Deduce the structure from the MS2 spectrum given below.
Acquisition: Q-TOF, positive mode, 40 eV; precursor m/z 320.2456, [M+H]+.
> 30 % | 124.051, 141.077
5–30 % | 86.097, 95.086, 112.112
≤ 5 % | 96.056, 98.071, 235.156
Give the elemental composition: C17H29N5O. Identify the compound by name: 3-(1-methyl-1H-pyrazol-3-yl)-1-{[1-(piperidin-1-yl)cyclohexyl]methyl}urea. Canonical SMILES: Cn1ccc(NC(=O)NCC2(N3CCCCC3)CCCCC2)n1.
